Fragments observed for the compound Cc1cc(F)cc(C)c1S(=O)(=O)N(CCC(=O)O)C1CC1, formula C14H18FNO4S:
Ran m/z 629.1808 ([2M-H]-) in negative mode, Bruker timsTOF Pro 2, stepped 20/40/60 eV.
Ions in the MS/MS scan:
strong [30-100%]: 242.066 [C11H13FNO2S-]	314.087 [C14H17FNO4S-]
medium [5-30%]: 187.023 [C8H8FO2S-]
Collision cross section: 231.1
